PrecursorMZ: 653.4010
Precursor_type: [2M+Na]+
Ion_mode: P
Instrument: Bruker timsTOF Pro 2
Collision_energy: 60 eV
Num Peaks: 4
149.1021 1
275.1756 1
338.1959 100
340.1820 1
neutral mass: 315.2059
formula: C17H25N5O
